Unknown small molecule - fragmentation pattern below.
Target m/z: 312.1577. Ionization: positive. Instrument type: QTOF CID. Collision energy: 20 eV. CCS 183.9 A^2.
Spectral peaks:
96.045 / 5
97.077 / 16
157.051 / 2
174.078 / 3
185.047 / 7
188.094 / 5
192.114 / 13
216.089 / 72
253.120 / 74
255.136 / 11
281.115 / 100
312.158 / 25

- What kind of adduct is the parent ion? [M+H]+
- Molecular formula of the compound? C15H17N7O
- SMILES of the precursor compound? Cc1c(C2C(Nc3cnc(C#N)cn3)CC(=O)N2C)cnn1C
